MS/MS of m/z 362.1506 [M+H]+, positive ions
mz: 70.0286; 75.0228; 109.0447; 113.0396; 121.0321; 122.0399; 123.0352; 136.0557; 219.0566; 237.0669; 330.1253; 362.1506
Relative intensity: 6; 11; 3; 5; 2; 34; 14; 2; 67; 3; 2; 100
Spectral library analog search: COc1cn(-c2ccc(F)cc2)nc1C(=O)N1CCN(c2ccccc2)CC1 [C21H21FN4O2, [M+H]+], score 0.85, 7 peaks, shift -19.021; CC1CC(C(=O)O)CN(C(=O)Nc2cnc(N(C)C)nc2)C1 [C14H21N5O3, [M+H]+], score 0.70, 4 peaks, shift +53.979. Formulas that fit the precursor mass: C18H20FN3O4 (-1.3 ppm), C10H22ClF2N7O3 (-2.1 ppm), C12H26Cl2FN5O2 (-4.0 ppm), C16H20ClN7O (+4.3 ppm); 41 CHNOPSFCl formulas within 5 ppm. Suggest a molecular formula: C18H20FN3O4. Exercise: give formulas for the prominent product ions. 219.0566 C11H8FN2O2+; 75.0228 C6H3+; 70.0286 C3H4NO+. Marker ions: 109.0447 = fluorobenzyl. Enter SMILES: COC(=O)C1CCN(C(=O)c2nn(-c3ccc(F)cc3)cc2OC)CC1. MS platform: Orbitrap ID-X, MSn scans merged into one pseudo-MS2. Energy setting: NCE 20/30/40/60 merged.
